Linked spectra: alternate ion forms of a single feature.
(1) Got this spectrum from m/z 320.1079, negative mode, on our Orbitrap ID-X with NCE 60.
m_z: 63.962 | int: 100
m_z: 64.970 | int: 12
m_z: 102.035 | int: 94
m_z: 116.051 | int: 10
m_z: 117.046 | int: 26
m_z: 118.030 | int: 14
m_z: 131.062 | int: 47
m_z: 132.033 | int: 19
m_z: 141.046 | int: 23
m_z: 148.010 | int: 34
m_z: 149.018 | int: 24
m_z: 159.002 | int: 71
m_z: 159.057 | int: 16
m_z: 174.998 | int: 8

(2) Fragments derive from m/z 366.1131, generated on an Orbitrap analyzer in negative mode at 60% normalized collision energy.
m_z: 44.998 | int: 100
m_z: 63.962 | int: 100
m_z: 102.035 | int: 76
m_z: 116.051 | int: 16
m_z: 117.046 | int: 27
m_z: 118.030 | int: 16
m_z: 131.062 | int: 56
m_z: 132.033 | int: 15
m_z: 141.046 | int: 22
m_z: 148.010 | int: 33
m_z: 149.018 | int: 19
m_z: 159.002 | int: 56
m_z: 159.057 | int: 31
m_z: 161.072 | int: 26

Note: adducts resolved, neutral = 321.1152 from 320.1079 as [M-H]-; 321.1149 from 366.1131 as [M+HCOO]-.
Question: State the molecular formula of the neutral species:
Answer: C15H19N3O3S
Question: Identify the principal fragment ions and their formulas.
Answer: from the [M+HCOO]- precursor, 159.002 C8H3N2S-, 148.010 C7H4N2S-, 131.062 C8H7N2-, 102.035 C7H4N-, 63.962 O2S-
Question: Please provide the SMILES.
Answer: N#Cc1ccc(S(=O)(=O)N2CCCC3CC32)c(NCCO)c1
